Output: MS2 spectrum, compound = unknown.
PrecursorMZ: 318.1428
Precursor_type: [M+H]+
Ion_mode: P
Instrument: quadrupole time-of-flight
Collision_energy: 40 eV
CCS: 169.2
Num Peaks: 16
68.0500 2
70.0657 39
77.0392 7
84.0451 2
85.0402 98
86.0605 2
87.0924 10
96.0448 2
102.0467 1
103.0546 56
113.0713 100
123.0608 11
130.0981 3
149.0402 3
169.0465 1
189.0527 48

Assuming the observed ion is [M+H]+, M is 318.1428 - 1.0073 = 317.1355 Da.
Taking C14H18F3N3O2 from the 38 candidates at 10 ppm (+1.3 ppm error, RDBE 6).
Proposed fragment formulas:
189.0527 C9H8F3O+, loss of C5H11N3O
149.0402 C9H6FO+, loss of C5H13F2N3O
113.0713 C5H9N2O+, loss of C9H10F3NO
103.0546 C8H7+, loss of C6H12F3N3O2
87.0924 C4H11N2+, loss of C10H8F3NO2
85.0402 C3H5N2O+, loss of C11H14F3NO
70.0657 C4H8N+, loss of C10H11F3N2O2; pyrrolinium (proline/pyrrolidine immonium)
Fragment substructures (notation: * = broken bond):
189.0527 *C(C)c1cccc(OC(F)(F)F)c1
113.0713 *C(=O)N1CCC(N)C1
103.0546 *c1cccc(C(*)C)c1
87.0924 *N1CCC(N)C1
Taken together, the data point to (3S)-3-amino-N-{1-[3-(trifluoromethoxy)phenyl]ethyl}pyrrolidine-1-carboxamide (C14H18F3N3O2; CC(NC(=O)N1CCC(N)C1)c1cccc(OC(F)(F)F)c1).
